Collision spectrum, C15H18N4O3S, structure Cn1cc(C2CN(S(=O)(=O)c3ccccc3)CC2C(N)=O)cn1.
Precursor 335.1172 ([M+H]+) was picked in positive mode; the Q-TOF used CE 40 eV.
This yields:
77.0388 59 [C6H5+]
95.0606 100 [C5H7N2+]
121.0762 14 [C7H9N2+]
135.0555 20 [C7H7N2O+]
141.0008 20 [C6H5O2S+]
148.0874 29 [C8H10N3+]
150.1032 16 [C8H12N3+]
152.0820 37 [C7H10N3O+]
CCS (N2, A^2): 179.7
